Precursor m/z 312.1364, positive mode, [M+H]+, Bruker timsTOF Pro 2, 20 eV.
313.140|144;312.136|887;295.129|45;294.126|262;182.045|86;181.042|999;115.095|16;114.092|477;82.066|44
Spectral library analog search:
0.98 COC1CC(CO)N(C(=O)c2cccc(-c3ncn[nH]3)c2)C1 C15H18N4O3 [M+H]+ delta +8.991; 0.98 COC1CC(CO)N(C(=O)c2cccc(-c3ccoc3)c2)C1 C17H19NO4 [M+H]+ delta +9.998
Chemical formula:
C16H22ClNO3
Determine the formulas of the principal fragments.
294.126 C16H21ClNO2+; 181.042 C10H10ClO+; 114.092 C6H12NO+
Which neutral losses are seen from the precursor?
H2O (water) to 294.126
Structure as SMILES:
COC1CC(CO)N(C(=O)c2ccc(C(C)C)c(Cl)c2)C1
